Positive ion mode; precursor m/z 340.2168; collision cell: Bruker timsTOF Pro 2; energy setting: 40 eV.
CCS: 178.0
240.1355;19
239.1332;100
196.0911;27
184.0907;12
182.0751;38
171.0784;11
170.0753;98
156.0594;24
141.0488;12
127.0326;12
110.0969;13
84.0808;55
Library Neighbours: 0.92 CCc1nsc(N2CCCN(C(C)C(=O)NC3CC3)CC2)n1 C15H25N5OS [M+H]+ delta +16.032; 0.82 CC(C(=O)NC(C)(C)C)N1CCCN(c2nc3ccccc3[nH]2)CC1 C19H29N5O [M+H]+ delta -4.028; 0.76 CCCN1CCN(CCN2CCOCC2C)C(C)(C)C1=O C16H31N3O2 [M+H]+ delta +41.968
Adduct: [M+H]+
Candidate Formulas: C16H29N5OS (+0.7 ppm), C11H24F3N9 (-3.4 ppm), C14H34N3O2PS (-4.2 ppm), C21H26FN3 (-4.6 ppm), C18H30ClN3O (+5.3 ppm); 21 CHNOPSFCl formulas within 10 ppm
Formula: C16H29N5OS
Fragments: 239.1332 C11H19N4S+, 170.0753 C7H12N3S+, 84.0808 C5H10N+
Smiles: CCc1nsc(N2CCCN(C(C)C(=O)NC(C)(C)C)CC2)n1
